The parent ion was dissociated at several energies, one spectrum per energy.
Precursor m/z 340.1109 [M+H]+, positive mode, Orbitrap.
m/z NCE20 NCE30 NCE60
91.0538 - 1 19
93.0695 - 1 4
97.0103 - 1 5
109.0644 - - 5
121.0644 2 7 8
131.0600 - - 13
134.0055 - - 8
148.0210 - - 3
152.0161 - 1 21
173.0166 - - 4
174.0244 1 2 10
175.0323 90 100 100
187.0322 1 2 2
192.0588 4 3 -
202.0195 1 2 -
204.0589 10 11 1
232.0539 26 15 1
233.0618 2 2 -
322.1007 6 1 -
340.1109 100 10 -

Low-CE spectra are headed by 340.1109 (C18H18N3O2S+); high-CE spectra are headed by 175.0323 (C9H7N2S+).
1. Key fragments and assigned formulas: 232.0539 C11H10N3OS+; 204.0589 C10H10N3S+; 175.0323 C9H7N2S+; 174.0244 C9H6N2S+; 91.0538 C7H7+
2. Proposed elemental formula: C18H17N3O2S
3. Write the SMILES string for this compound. Cc1ccccc1OCC(=O)NCc1nccnc1-c1ccsc1
